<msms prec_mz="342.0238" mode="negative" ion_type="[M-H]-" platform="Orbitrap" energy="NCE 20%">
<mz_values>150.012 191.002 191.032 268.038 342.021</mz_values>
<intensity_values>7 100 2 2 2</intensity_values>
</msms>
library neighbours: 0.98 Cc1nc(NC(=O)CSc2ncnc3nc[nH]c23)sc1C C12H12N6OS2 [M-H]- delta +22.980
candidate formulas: C13H9N7OS2 (+0.2 ppm), C11H9F4NO7 (-1.3 ppm), C15H4F3N5O2 (-1.8 ppm), C9H12ClF2N5O3S (-1.9 ppm), C8H10F5NO8 (-4.6 ppm); 54 CHNOPSFCl formulas within 5 ppm
formula: C13H9N7OS2
groups: amide; thioether; benzene ring; imidazole; pyrimidine
smiles: c1(NC(=O)CSc2ncnc3nc[nH]c23)cccc2nsnc12
name: N-(2,1,3-benzothiadiazol-4-yl)-2-(9H-purin-6-ylsulfanyl)acetamide
